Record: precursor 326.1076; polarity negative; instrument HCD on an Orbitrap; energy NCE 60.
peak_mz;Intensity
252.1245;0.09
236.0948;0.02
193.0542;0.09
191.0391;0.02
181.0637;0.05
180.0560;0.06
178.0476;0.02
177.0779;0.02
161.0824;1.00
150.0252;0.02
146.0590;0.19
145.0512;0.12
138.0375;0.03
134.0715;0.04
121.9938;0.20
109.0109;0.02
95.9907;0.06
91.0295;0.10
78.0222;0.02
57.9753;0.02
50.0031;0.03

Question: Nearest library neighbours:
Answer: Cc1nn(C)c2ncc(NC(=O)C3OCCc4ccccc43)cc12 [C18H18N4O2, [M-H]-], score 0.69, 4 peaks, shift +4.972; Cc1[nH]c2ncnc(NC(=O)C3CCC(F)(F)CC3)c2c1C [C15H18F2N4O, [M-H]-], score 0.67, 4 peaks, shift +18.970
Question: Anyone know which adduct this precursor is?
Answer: [M-H]-
Question: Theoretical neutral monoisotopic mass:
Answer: 327.1154
Question: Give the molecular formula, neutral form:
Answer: C16H17N5OS
Question: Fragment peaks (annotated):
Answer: 161.0824 C8H9N4-, 146.0590 C7H6N4-, 145.0512 C7H5N4-
Question: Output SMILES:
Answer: C(=O)(CSc1ccc2nnc(C(C)C)n2n1)Nc1ccccc1
